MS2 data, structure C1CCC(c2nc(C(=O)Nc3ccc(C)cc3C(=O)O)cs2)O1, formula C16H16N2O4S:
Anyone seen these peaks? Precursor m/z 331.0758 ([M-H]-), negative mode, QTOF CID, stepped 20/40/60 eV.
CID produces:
strong (above 30% of base peak): m/z 154.034 [C7H8NOS-] 287.087 [C15H15N2O2S-] 331.076 [C16H15N2O4S-]
weak (below 5%): m/z 106.067 [C7H8N-] 130.065 190.033
CCS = 180.7
